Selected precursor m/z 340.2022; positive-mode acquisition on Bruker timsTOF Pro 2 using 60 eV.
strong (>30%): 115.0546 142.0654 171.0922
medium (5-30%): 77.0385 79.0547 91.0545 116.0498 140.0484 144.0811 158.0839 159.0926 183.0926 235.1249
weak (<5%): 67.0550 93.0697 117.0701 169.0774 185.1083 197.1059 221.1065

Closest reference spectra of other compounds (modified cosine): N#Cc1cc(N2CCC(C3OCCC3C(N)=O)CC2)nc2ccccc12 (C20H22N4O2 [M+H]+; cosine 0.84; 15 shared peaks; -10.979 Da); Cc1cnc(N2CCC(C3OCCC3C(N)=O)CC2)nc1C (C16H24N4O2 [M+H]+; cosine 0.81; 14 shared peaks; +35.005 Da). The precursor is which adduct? [M+H]+. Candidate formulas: C11H27FN7O2P (+0.4 ppm), C20H25N3O2 (+0.7 ppm), C15H28F3N3S (-2.0 ppm), C16H31ClFNO3 (-8.0 ppm); 29 CHNOPSFCl formulas within 10 ppm. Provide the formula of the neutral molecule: C20H25N3O2. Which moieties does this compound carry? amide, benzene ring, pyridine, piperidine. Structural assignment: Cc1cc2ccccc2nc1N1CCC(C2OCCC2C(N)=O)CC1.
